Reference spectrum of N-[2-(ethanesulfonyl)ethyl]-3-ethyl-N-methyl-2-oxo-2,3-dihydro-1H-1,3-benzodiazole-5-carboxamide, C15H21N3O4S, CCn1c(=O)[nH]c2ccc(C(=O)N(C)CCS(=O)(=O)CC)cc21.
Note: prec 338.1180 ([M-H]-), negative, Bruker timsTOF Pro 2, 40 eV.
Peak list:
S over 30%: 218.0939 [C11H12N3O2-]; 93.0015 [C2H5O2S-]; 190.0628 [C9H8N3O2-]; 63.9624 [O2S-]; 244.1095 [C13H14N3O2-] | M 5 to 30%: 189.0565; 161.0715 [C9H9N2O-]; 216.0787 [C11H10N3O2-]; 133.0409 [C7H5N2O-]; 187.0870; 174.0791; 160.0640 [C9H8N2O-]
Collision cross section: 179.3
